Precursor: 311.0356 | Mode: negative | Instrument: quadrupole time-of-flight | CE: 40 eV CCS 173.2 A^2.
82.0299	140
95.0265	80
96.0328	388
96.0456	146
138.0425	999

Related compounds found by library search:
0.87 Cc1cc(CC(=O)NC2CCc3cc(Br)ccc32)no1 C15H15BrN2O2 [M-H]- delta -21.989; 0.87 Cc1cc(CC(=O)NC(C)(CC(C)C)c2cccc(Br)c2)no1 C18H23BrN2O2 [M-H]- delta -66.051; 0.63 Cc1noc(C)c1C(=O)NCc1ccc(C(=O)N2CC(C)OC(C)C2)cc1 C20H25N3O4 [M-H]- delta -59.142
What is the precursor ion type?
[M-H]-
Formula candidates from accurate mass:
C14H14Cl2N2O2 (-1.1 ppm), C7H15F2O9P (+2.2 ppm), C11H11F3O7 (-9.0 ppm); 91 CHNOPSFCl formulas within 10 ppm
What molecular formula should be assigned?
C14H14Cl2N2O2
Peak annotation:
138.0425 C6H6N2O2-, 96.0456 C5H6NO-, 96.0328 C4H4N2O-, 82.0299 C4H4NO-
Functional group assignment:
amide, benzene ring, aryl chloride
Putative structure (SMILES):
Clc1cc(Cl)ccc1C(C)NC(=O)Cc1cc(C)on1
What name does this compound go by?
N-[(1S)-1-(2,4-dichlorophenyl)ethyl]-2-(5-methyl-1,2-oxazol-3-yl)acetamide
